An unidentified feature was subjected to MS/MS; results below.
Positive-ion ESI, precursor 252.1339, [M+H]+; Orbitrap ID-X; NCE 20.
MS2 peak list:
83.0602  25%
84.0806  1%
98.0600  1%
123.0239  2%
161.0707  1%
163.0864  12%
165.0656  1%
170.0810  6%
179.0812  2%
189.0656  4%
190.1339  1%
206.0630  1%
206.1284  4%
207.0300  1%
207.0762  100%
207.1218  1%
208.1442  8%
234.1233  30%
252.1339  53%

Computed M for [M+H]+: 252.1339 - 1.0073 = 251.1266
Mass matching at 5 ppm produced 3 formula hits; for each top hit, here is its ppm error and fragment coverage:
C10H19F2N3S -0.6 ppm, 66%
C12H17N3O3 -1.5 ppm, 96%
C7H18ClN7O +1.9 ppm, 13%
A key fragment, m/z 234.1233, matches C12H16N3O2+ derived from C12H17N3O3 and has no counterpart in C10H19F2N3S.
Given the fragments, C12H17N3O3 is the most plausible formula (-1.5 ppm; RDBE 6).
Fragment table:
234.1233 C12H16N3O2+, loss of water (H2O)
208.1442 C11H18N3O+, loss of carbon dioxide (CO2)
207.0762 C10H11N2O3+, loss of dimethylamine or ethylamine (C2H7N)
189.0656 C10H9N2O2+, loss of C2H9NO
170.0810 C8H12NO3+, loss of C4H6N2
163.0864 C9H11N2O+, loss of C3H7NO2
83.0602 C4H7N2+, loss of C8H11NO3
Structural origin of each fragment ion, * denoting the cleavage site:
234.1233 *C(=O)C1CCC(=O)N(CC)C1c1nccn1C
208.1442 *C1CCC(=O)N(CC)C1c1nccn1C
207.0762 *C(=O)CCC(C(=O)O)C(*)c1nccn1C
170.0810 *C1C(C(=O)O)CCC(=O)N1CC
Record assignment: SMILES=CCN1C(=O)CCC(C(=O)O)C1c1nccn1C; formula=C12H17N3O3
